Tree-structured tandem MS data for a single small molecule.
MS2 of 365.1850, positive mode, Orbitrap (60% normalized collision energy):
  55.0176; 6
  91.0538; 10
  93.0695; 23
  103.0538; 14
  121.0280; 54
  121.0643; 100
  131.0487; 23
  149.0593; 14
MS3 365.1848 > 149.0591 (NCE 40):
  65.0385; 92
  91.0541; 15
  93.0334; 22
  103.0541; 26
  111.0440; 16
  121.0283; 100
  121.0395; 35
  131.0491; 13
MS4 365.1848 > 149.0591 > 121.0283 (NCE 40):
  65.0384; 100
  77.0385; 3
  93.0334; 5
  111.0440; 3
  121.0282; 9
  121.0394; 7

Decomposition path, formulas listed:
C22H25N2O3+ -(C13H16N2O)-> C9H9O2+ -(C2H4)-> C7H5O2+
{"adduct": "[M+H]+", "formula": "C22H24N2O3", "smiles": "CCOc1ccccc1C(=O)Nc1ccc2c(c1)CCCN2C(=O)C1CC1"}
